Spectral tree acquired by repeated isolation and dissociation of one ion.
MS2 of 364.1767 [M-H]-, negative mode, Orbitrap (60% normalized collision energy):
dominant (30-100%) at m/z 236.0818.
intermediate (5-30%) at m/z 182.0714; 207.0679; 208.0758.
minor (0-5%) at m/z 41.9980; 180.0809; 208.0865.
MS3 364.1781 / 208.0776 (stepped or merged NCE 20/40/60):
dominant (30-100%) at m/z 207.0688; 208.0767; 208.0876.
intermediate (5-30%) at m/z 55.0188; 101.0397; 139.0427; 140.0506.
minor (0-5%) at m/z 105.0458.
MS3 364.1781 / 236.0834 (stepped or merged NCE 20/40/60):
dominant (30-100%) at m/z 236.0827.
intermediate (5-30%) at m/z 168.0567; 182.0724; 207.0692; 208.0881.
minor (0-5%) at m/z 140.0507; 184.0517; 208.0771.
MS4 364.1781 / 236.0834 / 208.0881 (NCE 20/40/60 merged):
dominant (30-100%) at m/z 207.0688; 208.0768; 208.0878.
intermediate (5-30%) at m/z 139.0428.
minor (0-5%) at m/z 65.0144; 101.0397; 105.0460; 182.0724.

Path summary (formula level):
C20H22N5O2-, minus C6H12N2O gives C14H10N3O-, minus CO gives C13H10N3-
{"formula": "C20H23N5O2", "smiles": "CCN(CC)C(=O)N1CCc2nc3cc(-c4ccccc4)[nH]n3c(=O)c2C1"}
